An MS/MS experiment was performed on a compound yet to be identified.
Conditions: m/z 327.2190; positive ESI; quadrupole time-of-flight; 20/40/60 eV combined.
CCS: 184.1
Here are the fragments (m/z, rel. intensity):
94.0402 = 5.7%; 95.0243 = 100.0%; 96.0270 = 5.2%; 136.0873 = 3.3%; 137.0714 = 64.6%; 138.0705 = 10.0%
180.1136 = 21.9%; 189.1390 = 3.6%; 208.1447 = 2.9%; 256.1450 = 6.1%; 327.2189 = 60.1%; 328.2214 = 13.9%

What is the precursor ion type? [M+H]+. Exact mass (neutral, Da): 326.2107. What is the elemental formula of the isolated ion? C19H27N4O+. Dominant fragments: 256.1450 C15H18N3O+, 189.1390 C12H17N2+, 180.1136 C9H14N3O+, 137.0714 C7H9N2O+, 136.0873 C7H10N3+, 95.0243 C4H3N2O+, 94.0402 C4H4N3+. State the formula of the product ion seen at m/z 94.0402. C4H4N3+. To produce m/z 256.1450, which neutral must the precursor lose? C4H9N. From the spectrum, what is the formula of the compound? C19H26N4O. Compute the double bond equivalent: 9. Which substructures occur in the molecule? amide, aniline nitrogen, benzene ring, piperazine, pyrazole. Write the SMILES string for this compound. CCC1CN(c2ccccc2)CCN1C(=O)c1ccn(C(C)C)n1.
